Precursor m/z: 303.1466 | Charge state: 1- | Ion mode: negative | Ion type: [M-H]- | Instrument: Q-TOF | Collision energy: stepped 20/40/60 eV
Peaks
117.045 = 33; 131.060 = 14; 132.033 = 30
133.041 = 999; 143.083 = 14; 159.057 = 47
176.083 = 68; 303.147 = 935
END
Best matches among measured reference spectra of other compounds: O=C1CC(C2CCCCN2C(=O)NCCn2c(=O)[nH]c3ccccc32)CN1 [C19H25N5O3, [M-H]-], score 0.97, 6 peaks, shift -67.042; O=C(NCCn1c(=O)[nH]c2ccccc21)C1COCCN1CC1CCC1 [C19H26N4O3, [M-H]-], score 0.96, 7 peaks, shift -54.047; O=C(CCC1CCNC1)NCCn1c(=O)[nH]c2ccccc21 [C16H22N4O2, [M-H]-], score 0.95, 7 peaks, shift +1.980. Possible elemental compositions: C15H20N4O3 (+1.1 ppm), C10H23F3N4OS (-1.9 ppm), C12H24ClF3N2O (+3.1 ppm), C9H22F2N4O5 (-6.4 ppm); 22 CHNOPSFCl formulas within 10 ppm. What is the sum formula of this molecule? C15H20N4O3. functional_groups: amide, secondary amine, benzene ring, morpholine, imidazole. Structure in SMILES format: CC1OCCNC1C(=O)NCCn1c(=O)[nH]c2ccccc21.
